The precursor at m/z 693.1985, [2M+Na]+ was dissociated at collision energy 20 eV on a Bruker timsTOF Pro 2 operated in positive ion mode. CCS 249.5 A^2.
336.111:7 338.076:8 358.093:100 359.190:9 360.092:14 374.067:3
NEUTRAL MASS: 335.1037
FORMULA: C16H18ClN3O3
